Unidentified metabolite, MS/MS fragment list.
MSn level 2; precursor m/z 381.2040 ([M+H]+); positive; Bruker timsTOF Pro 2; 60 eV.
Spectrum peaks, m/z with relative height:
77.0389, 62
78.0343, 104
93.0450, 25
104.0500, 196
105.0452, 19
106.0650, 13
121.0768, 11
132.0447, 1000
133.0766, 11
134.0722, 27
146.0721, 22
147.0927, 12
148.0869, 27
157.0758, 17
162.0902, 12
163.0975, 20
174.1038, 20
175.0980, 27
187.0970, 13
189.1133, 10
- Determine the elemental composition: C20H24N6O2
- Elucidated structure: c1ccnc2oc(CNC3CCN(c4nc(C(=O)NC)nc(C)c4C)C3)cc12
